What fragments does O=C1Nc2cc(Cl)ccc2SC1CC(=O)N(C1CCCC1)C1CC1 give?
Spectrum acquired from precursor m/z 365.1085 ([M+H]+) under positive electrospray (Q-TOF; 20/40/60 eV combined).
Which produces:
peak_mz | abundance | assignment
:--- | :--- | :---
126.1285 | 322 | C8H16N+
134.0069 | 24 | C7H4NS+
169.9832 | 561 | C7H5ClNS+
183.9992 | 55 | C8H7ClNS+
193.9833 | 41 | C9H5ClNS+
197.9786 | 1000 | C8H5ClNOS+
211.9940 | 49 | C9H7ClNOS+
221.9785 | 131 | C10H5ClNOS+
239.9893 | 658 | C10H7ClNO2S+
365.1097 | 119 | C18H22ClN2O2S+
CCS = 186.3
